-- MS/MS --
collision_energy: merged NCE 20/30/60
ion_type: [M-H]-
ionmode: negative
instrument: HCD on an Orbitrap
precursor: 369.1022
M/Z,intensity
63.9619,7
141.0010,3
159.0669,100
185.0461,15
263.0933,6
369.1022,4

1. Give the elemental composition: C18H18N4O3S
2. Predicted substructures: amide; sulfone; benzene ring
3. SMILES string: CC(C)S(=O)(=O)c1ccccc1C(=O)Nc1cccc(-c2ncn[nH]2)c1
